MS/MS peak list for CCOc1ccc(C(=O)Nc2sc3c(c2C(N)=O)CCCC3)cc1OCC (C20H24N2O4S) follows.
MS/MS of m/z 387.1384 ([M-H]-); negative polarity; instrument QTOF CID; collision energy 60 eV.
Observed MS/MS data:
107.036 3
116.050 3 C8H6N-
136.055 3 C8H8O2-
150.002 5 C7H4NOS-
150.036 10
151.046 100 C8H9NS-
159.055 14
159.062 6
178.030 5
178.034 21 C9H8NOS-
255.022 5
257.077 6 C14H13N2OS-
Ion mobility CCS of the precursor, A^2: 202.2
